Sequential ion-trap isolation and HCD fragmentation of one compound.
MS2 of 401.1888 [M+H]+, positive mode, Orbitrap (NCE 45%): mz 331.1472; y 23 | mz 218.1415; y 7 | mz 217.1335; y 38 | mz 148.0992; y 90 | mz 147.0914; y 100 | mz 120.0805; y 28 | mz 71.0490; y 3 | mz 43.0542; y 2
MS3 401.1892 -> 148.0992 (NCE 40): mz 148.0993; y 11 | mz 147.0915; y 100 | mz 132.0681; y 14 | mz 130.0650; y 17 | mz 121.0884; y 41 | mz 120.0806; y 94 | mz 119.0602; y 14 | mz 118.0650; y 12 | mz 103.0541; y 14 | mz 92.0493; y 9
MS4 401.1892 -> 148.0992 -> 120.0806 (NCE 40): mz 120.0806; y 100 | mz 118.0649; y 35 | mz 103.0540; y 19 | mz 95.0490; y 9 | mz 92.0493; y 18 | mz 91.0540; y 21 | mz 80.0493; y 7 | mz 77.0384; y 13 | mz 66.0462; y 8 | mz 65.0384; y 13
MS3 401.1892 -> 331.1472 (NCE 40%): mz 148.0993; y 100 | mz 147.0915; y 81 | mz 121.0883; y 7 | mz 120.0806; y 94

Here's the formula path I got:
C22H29N2O3S+ -(C13H17O3S)-> C9H12N2+ -(CH2N)-> C8H10N+
C22H29N2O3S+ -(C4H6O)-> C18H23N2O2S+
FORMULA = C22H28N2O3S
SMILES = C(=O)(C(C)C)N1CCCc2ccc(NS(=O)(=O)c3cc(C)c(C)cc3C)cc21
